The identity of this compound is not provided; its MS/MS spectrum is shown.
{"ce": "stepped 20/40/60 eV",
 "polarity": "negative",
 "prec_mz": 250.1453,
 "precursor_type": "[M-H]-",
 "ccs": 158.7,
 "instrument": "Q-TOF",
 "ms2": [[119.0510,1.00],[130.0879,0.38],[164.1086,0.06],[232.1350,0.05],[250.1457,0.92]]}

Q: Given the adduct [M-H]-, what is the neutral mass? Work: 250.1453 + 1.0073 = 251.1526 Da.
Formula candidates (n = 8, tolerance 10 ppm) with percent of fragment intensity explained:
C14H21NO3 +1.7 ppm, 100%
C8H22N5O2P +5.8 ppm, 97%
C7H18FN7O2 +7.9 ppm, 30%
Final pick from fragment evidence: C14H21NO3, at +1.7 ppm, RDBE 5.
Taking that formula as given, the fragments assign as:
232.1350 C14H18NO2-, loss of water (H2O)
164.1086 C10H14NO-, loss of C4H6O2
130.0879 C6H12NO2-, loss of C8H8O
119.0510 C8H7O-, loss of C6H13NO2
Each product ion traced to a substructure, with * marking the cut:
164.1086 *N(CC)C(C)c1cccc(O)c1
130.0879 *N(CC)CCCC(=O)O
119.0510 *C(C)c1cccc(O)c1
Identified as CCN(CCCC(=O)O)C(C)c1cccc(O)c1 (molecular formula C14H21NO3).
